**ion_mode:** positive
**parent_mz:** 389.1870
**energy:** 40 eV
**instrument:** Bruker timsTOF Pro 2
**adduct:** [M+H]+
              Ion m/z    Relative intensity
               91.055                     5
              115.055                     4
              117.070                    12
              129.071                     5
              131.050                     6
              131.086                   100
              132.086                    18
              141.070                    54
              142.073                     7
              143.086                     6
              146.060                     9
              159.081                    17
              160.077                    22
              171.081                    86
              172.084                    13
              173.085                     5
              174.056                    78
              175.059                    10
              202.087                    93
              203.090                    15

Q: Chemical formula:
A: C24H24N2O3
Q: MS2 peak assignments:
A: 202.087 C12H12NO2+, 174.056 C10H8NO2+, 171.081 C12H11O+, 141.070 C11H9+, 131.086 C10H11+
Q: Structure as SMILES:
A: COc1ccc2ccccc2c1CNC(=O)N1CCC2(C1)OCc1ccccc12
